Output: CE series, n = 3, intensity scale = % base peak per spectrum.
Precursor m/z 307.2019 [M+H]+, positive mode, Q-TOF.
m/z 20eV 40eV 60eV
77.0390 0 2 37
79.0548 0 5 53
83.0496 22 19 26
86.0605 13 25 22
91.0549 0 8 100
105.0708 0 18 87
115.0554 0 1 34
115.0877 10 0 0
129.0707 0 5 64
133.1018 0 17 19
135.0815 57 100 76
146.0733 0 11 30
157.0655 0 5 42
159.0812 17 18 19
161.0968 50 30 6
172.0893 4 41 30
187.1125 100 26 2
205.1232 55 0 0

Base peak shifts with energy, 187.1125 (C13H15O+) first, then 91.0549 (C7H7+) at the top of the ramp.
FORMULA	C17H26N2O3
NAME	3-ethyl-3-methyl-1-({4-methyl-2-[(oxolan-3-yl)methoxy]phenyl}methyl)urea
SMILES	CCN(C)C(=O)NCc1ccc(C)cc1OCC1CCOC1
